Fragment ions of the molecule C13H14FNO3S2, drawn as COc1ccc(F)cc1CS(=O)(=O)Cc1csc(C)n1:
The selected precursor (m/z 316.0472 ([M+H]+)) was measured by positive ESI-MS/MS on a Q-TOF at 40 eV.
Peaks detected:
83.0292:6[C5H4F+] 91.0541:3[C7H7+] 109.0451:100[C7H6F+] 111.0608:14[C7H8F+] 112.0218:5[C5H6NS+] 113.0291:2[C5H7NS+] 139.0558:52[C8H8FO+] 220.0593:3
